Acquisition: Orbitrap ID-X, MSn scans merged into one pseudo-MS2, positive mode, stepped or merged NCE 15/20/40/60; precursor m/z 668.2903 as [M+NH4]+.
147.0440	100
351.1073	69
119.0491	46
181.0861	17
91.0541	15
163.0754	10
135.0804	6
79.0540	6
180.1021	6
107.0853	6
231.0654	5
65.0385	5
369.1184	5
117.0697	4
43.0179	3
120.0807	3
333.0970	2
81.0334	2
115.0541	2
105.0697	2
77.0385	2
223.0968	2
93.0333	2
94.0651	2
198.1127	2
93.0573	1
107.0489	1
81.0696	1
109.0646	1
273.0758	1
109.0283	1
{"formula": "C32H42O14", "fragments": "351.1073 C17H19O8+; 181.0861 C10H13O3+; 163.0754 C10H11O2+; 147.0440 C9H7O2+; 135.0804 C9H11O+; 119.0491 C8H7O+; 91.0541 C7H7+; 79.0540 C6H7+", "class": "Terpene glycosides", "groups": "ester; phenol; alcohol; glycoside; benzene ring", "smiles": "CC(=O)OCC1(O)CCC2C(COC3OC(CO)C(O)C(O)C3OC(=O)C=Cc3ccc(O)cc3)=COC(OC(=O)CC(C)C)C21"}
